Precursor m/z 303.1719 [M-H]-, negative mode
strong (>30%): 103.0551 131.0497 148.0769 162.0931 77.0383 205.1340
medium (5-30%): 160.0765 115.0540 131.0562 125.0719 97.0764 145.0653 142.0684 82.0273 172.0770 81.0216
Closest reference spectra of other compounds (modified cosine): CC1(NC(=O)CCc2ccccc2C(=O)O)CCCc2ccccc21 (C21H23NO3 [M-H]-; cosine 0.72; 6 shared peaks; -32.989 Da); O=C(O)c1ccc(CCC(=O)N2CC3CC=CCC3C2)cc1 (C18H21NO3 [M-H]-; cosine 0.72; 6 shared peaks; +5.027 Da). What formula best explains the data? C17H24N2O3. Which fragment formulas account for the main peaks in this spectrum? 205.1340 C12H17N2O-; 162.0931 C10H12NO-; 160.0765 C10H10NO-; 148.0769 C9H10NO-; 131.0497 C9H7O-; 115.0540 C9H7-; 103.0551 C8H7-; 77.0383 C6H5-. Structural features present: carboxylic acid, amide, tertiary amine, benzene ring. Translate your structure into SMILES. O=C(O)CCN1CCCN(C(=O)CCc2ccccc2)CC1. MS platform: Bruker timsTOF Pro 2. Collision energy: 60 eV. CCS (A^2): 176.0.
